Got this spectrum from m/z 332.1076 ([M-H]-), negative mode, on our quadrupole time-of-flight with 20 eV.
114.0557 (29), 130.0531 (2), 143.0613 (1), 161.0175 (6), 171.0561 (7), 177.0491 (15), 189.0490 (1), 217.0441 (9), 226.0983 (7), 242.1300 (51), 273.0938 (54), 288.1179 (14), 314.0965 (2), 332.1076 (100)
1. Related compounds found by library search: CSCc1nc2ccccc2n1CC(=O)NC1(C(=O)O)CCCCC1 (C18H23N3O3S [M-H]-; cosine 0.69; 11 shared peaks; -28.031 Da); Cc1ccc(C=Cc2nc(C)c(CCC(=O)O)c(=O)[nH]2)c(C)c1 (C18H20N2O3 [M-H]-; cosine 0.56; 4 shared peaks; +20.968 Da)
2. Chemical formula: C16H19N3O3S
3. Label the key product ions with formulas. 242.1300 C14H16N3O-, 177.0491 C9H9N2S-, 114.0557 C5H8NO2-
4. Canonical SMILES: CSCc1nc2ccccc2n1CC(=O)N1CCCC1C(=O)O
